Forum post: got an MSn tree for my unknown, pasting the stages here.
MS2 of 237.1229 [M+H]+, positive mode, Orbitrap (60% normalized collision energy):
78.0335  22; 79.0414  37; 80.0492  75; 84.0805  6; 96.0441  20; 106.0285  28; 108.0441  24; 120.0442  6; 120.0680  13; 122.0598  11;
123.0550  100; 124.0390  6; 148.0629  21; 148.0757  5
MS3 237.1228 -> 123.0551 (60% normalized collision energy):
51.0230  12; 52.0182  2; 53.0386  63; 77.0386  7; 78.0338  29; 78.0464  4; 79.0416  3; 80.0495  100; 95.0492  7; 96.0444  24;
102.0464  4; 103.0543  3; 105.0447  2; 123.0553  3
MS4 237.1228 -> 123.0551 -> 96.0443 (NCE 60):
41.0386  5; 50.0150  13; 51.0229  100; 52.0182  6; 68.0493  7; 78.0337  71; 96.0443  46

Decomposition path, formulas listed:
C12H17N2O3+ -(C6H10O2)-> C6H7N2O+ -(CHN)-> C5H6NO+
formula	C12H16N2O3
smiles	CC(C)C(C)(NC(=O)c1cccnc1)C(=O)O
